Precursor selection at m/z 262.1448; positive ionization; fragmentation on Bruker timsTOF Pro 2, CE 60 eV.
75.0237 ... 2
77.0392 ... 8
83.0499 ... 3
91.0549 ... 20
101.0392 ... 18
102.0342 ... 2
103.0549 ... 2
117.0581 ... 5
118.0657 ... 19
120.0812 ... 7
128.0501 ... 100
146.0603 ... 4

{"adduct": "[M+H]+", "formula": "C15H19NO3", "precursor_ion": "C15H20NO3+", "fragments": "128.0501 C9H6N+, 118.0657 C8H8N+, 101.0392 C8H5+, 91.0549 C7H7+, 77.0392 C6H5+", "smiles": "O=C(CC(C)(C)CC(=O)O)N1CCc2ccccc21"}
